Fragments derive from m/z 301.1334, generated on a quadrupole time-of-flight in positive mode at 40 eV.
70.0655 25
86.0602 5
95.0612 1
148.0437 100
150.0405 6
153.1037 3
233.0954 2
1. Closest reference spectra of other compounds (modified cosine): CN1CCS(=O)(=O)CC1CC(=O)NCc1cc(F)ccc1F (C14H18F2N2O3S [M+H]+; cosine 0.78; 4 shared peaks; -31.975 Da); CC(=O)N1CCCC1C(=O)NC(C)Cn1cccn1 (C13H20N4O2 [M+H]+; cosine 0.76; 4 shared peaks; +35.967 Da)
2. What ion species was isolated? [M+H]+
3. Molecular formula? C12H20N4O3S
4. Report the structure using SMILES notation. O=C(NC(C)Cn1cccn1)C1CCCN1S(C)(=O)=O
